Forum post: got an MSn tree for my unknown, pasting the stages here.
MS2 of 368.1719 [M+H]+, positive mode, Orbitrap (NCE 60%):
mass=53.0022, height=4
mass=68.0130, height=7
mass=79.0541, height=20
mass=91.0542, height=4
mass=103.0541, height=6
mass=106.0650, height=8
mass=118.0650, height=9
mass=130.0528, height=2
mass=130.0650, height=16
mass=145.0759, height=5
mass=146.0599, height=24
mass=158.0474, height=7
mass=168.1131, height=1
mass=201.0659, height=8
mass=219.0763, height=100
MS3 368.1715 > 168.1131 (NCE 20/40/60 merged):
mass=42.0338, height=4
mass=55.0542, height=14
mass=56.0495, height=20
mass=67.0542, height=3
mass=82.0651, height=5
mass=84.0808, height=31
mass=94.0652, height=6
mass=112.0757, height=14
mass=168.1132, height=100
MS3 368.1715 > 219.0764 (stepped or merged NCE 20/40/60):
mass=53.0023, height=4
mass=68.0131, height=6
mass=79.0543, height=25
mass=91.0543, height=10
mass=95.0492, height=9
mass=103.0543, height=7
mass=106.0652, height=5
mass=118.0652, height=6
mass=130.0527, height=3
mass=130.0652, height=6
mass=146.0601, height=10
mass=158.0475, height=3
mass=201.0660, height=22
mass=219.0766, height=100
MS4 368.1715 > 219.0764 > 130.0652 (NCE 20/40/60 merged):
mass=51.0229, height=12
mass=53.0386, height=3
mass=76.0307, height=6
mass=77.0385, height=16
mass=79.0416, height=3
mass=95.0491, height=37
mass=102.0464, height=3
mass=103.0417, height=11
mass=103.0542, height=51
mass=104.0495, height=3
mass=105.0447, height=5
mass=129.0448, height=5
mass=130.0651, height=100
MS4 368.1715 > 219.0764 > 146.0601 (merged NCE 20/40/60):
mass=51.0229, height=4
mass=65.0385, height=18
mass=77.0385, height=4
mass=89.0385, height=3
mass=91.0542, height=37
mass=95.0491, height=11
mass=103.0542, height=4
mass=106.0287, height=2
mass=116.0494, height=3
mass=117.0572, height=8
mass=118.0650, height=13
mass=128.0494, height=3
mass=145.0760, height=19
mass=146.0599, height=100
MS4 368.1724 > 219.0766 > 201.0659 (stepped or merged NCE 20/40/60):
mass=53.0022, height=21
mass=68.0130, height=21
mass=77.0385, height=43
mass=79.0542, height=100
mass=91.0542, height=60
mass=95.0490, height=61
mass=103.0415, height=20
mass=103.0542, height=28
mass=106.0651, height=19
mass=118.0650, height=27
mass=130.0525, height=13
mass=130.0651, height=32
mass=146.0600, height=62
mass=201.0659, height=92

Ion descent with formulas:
C19H22N5O3+ -(C11H8N2O2)-> C8H14N3O+
FORMULA	C19H21N5O3
SMILES	Cc1ccc(-n2[nH]c(C(=O)N3CCC(c4nc(C)no4)CC3)cc2=O)cc1
